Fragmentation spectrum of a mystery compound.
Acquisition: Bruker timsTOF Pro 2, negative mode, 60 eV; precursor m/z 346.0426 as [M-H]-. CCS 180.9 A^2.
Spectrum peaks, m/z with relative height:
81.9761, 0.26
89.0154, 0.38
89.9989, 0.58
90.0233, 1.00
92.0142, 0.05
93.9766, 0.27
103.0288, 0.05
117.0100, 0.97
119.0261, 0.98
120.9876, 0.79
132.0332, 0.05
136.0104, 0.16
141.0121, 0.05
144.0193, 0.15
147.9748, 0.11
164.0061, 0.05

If [M-H]- is correct, the neutral compound is 346.0426 + 1.0073 = 347.0499 Da.
Of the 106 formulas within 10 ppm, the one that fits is C16H14ClN3O2S (+1.0 ppm, RDBE 11).
With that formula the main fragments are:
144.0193 C7H2N3O-, loss of C9H11ClOS
136.0104 C6H4N2S-, loss of C10H9ClNO2
117.0100 C6HN2O-, loss of C10H12ClNOS
103.0288 C6H3N2-, loss of C10H10ClNO2S
89.0154 C5HN2-, loss of C11H12ClNO2S
Proposed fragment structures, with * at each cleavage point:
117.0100 *c1[nH]c(=O)c(*)cc1C#N
Taken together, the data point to N-(3-chloro-4-methylphenyl)-5-cyano-N-methyl-6-(methylsulfanyl)-2-oxo-1,2-dihydropyridine-3-carboxamide (C16H14ClN3O2S; CSc1[nH]c(=O)c(C(=O)N(C)c2ccc(C)c(Cl)c2)cc1C#N).
